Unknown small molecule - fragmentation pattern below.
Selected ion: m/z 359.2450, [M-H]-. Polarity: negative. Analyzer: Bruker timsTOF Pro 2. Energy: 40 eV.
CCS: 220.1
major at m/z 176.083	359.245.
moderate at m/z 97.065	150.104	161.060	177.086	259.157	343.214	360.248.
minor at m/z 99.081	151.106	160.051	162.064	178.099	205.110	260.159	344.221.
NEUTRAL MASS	360.2525
FORMULA	C20H32N4O2
NAME	N-(2-tert-butylpyrimidin-5-yl)-4-(cyclopentylmethoxy)piperidine-1-carboxamide
SMILES	CC(C)(C)c1ncc(NC(=O)N2CCC(OCC3CCCC3)CC2)cn1
